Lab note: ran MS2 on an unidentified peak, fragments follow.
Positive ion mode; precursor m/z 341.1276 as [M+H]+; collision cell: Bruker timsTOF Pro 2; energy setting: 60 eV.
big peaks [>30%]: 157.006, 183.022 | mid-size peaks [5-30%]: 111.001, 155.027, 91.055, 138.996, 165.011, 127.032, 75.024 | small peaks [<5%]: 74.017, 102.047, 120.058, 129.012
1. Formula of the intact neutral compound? C16H21ClN2O4
2. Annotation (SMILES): NC(=O)CC1(O)CCCN(Cc2cc3c(cc2Cl)OCCO3)C1
